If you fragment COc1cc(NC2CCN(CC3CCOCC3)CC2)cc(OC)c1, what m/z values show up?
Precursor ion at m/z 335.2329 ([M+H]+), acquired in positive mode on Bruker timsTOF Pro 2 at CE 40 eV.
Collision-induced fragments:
above 30% of base peak	97.0656 [C6H9O+] 99.0813 [C6H11O+] 182.1545 [C11H20NO+]
5-30%	79.0554 [C6H7+] 81.0713 [C6H9+] 98.0972 [C6H12N+] 128.1080 [C7H14NO+] 335.2334 [C19H31N2O3+]
below 5%	67.0553 [C5H7+] 84.0818 [C5H10N+] 154.0871 [C8H12NO2+] 180.1023 [C10H14NO2+]
Collision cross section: 186.8
